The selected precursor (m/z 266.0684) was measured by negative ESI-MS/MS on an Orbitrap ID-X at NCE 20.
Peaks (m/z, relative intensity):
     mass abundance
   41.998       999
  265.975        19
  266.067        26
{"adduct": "[M-H]-", "candidate_formulas": "C13H9N5O2 (+0.2 ppm), C9H14FNO7 (+0.9 ppm), C10H13ClF3N3 (+2.5 ppm), C8H12F3N5S (-3.3 ppm); 11 CHNOPSFCl formulas within 5 ppm", "formula": "C13H9N5O2", "fragments": "41.998 CNO-", "diagnostic_ions": "41.998 = cyanate", "smiles": "O=C(Nc1ccccc1)c1nc(-c2ccncn2)no1"}
